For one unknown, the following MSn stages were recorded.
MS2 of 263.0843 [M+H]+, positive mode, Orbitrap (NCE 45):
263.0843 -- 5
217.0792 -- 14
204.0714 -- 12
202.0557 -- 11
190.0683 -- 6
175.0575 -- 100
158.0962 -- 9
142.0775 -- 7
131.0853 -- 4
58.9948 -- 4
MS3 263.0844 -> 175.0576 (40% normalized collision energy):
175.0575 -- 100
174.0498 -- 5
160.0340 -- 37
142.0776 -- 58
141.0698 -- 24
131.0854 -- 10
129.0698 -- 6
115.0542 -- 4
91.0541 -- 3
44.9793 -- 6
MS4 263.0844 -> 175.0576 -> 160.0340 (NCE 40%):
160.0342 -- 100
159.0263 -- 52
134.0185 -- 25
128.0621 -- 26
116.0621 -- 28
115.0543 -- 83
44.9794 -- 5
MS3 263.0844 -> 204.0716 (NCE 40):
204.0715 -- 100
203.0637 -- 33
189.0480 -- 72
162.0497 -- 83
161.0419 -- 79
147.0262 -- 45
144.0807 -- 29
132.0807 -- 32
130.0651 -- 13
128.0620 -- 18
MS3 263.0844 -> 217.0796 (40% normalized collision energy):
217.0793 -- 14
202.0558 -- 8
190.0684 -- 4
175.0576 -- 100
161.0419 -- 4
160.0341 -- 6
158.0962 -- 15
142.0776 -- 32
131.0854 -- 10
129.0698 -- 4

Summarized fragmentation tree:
C13H15N2O2S+ -(C2H3O2)-> C11H12N2S+
C13H15N2O2S+ -(CH2O2)-> C12H13N2S+
Composition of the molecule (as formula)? C13H14N2O2S. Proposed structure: Cc1ccc(-c2nc(N)sc2CC(=O)O)cc1C.
